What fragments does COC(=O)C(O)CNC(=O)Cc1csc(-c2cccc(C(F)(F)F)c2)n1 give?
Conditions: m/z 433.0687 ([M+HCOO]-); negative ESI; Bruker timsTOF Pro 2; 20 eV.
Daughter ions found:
(327.0419, 100); (355.0369, 47); (387.0615, 38)
